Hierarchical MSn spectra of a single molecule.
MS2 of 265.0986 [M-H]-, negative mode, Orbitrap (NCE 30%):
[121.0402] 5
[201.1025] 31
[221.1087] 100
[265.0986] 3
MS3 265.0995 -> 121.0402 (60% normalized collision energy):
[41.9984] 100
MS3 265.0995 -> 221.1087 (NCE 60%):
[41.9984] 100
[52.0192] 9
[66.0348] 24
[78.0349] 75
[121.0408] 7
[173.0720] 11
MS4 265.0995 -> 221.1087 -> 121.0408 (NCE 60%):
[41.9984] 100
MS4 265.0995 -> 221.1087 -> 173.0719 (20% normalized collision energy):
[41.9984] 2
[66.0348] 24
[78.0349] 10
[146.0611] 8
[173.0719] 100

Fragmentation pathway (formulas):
C13H14FN2O3- -(C7H9FO2)-> C6H5N2O-
C13H14FN2O3- -(CO2)-> C12H14FN2O- -(C6H9F)-> C6H5N2O-
C13H14FN2O3- -(CO2)-> C12H14FN2O- -(C2H5F)-> C10H9N2O-
Question: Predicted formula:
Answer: C13H15FN2O3
Question: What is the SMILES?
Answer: O=C(O)c1cncc(C(=O)NC2CCCCC2F)c1
